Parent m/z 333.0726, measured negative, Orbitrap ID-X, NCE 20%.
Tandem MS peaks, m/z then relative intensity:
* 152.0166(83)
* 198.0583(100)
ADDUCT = [M-H]-
NEUTRAL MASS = 334.0810
FORMULA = C16H18N2O2S2
SMILES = CCOC(=O)c1c(NC(=S)Nc2ccccc2)sc(C)c1C
